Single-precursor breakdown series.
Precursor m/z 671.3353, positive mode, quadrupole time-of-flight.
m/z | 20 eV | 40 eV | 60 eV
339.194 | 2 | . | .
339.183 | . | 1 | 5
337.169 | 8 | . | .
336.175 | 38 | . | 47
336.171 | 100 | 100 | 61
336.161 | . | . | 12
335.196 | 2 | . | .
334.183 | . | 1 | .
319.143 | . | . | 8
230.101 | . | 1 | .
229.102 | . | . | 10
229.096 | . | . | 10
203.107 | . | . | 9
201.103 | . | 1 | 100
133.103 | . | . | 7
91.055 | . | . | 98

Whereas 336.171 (C20H22N3O2+) is the most intense fragment under gentle conditions, 201.103 (C12H13N2O+) prevails under harsh ones.
{"adduct": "[2M+H]+", "fragments": "336.171 C20H22N3O2+; 229.096 C13H13N2O2+; 201.103 C12H13N2O+; 91.055 C7H7+", "formula": "C20H21N3O2", "smiles": "CC(C)c1ccc2nc(CC(=O)NCc3ccccc3)[nH]c(=O)c2c1", "name": "N-benzyl-2-[4-oxo-6-(propan-2-yl)-3,4-dihydroquinazolin-2-yl]acetamide"}
